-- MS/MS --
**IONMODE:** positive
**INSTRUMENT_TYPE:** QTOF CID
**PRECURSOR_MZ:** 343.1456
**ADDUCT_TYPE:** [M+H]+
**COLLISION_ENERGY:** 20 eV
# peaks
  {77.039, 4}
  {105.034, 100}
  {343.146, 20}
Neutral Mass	342.1380
Candidate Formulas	C19H19FN2O3 (+1.0 ppm), C10H22N4O9 (-1.0 ppm), C13H21F3N2O5 (-5.6 ppm), C10H24FN6O2PS (-5.8 ppm); 63 CHNOPSFCl formulas within 10 ppm
Formula	C19H19FN2O3
Fragments	77.039 C6H5+
Smiles	O=C(COc1ccc(F)cc1)N1CCN(C(=O)c2ccccc2)CC1
